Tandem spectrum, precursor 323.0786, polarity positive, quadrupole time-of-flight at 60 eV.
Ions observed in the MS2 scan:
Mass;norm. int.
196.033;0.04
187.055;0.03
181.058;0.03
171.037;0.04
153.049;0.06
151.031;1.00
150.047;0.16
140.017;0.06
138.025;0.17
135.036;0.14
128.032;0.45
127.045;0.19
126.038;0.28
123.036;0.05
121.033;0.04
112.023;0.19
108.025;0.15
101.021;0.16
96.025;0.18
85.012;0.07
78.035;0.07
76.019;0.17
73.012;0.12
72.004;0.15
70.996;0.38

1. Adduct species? [M+H]+
2. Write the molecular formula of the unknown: C14H12F2N4OS
3. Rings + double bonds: 10
4. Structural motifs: pyridine; thiazole
5. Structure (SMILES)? CCc1nc(C)c(-c2nc(-c3ccc(C(F)F)nc3)no2)s1
